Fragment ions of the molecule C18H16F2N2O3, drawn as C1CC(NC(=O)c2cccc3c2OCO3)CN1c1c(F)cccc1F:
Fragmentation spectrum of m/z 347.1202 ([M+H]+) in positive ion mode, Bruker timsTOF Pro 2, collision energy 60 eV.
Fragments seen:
mz: [93.034, 95.030, 120.025, 121.029, 140.031, 142.047, 148.031, 149.024, 182.078]
ab: [0.03, 0.03, 0.05, 0.13, 0.22, 0.07, 0.04, 1.00, 0.03]
ann: ["C6H5O+", null, "C7H3FN+", "C7H5O2+", "C7H4F2N+", "C7H6F2N+", null, "C8H5O3+", "C10H10F2N+"]
CCS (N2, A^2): 176.3
